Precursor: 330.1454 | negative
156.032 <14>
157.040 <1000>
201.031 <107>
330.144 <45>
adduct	[M-H]-
neutral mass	331.1532
formula	C17H21N3O4
precursor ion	C17H20N3O4-
smiles	CCOC1CCCN(C(=O)Cn2c(=O)[nH]c3ccccc3c2=O)C1
name	3-[2-(3-ethoxypiperidin-1-yl)-2-oxoethyl]-1,2,3,4-tetrahydroquinazoline-2,4-dione
instrument	Bruker timsTOF Pro 2
collision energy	40 eV
ccs	171.9
